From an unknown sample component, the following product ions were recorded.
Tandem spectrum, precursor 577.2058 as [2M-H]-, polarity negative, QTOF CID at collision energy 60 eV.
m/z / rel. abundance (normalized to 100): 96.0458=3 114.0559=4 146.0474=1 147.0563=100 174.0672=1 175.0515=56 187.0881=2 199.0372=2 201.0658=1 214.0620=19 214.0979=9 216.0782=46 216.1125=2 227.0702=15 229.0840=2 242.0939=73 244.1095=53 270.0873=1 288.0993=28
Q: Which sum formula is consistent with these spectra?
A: C14H15N3O4
Q: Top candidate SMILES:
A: Cn1c(=O)[nH]c2ccc(C(=O)N3CCCC3C(=O)O)cc21
